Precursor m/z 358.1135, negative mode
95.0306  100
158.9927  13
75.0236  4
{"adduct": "[M+HCOO]-", "neutral_mass": "313.1148", "candidate_formulas": "C15H20FNO3S (+1.6 ppm), C13H22F3NS2 (+2.3 ppm), C9H16N9O2P (-3.7 ppm); 38 CHNOPSFCl formulas within 10 ppm", "formula": "C15H20FNO3S", "smiles": "C(=O)(NCCCS(=O)(=O)c1cccc(F)c1)C1CCCC1", "instrument": "Bruker timsTOF Pro 2", "collision_energy": "60 eV", "ccs": "180.9"}
